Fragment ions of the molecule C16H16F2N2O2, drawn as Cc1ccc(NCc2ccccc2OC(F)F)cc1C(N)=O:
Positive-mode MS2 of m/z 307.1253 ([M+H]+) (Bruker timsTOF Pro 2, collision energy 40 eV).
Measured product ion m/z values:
TALL: m/z 109.0451
MEDIUM: m/z 83.0293, 157.0466
SHORT: m/z 91.0546, 106.0655, 107.0494, 161.0715, 181.0812
